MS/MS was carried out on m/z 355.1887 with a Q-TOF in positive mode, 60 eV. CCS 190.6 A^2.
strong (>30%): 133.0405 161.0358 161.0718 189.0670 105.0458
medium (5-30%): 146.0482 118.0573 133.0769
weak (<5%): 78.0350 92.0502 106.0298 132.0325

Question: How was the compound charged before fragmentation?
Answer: [M+H]+
Question: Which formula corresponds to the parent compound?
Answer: C18H22N6O2
Question: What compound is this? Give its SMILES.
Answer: c1cc2c(cc1C(=O)N1CCC(c3nncn3C)CC1)[nH]c(=O)n2CC
